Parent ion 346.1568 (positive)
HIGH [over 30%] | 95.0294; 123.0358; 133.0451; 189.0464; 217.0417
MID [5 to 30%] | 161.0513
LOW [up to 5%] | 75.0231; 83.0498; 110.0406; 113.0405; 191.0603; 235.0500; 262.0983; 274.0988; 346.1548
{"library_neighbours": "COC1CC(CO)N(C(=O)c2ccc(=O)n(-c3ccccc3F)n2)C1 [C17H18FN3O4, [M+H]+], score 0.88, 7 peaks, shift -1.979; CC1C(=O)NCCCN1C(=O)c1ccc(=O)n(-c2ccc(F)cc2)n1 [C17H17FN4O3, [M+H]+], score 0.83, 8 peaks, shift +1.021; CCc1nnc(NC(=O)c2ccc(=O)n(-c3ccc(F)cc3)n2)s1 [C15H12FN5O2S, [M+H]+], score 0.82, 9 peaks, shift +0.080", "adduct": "[M+H]+", "formula": "C18H20FN3O3", "name": "N-ethyl-1-(4-fluorophenyl)-6-oxo-N-[(oxolan-3-yl)methyl]-1,6-dihydropyridazine-3-carboxamide", "smiles": "CCN(CC1CCOC1)C(=O)c1ccc(=O)n(-c2ccc(F)cc2)n1", "instrument": "Bruker timsTOF Pro 2", "collision_energy": "40 eV", "ccs": "182.8"}
